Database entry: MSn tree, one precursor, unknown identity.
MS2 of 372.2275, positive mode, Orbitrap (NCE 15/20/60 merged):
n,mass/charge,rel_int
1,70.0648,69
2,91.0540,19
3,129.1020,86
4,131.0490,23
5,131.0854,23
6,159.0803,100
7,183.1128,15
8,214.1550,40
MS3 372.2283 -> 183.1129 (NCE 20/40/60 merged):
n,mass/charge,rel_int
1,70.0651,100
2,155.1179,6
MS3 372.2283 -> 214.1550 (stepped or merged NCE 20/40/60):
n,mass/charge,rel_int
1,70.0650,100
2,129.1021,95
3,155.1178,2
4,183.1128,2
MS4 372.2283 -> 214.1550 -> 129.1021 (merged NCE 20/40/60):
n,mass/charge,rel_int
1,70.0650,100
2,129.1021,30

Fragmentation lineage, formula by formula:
C21H30N3O3+ -(C12H15NO)-> C9H15N2O2+
C21H30N3O3+ -(C11H10O)-> C10H20N3O2+ -(C4H7NO)-> C6H13N2O+
1. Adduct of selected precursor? [M+H]+
2. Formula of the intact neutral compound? C21H29N3O3
3. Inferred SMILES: N(C(=O)N1CCCC1C(=O)N(C)Cc1c(CC)oc2ccccc12)C(C)C
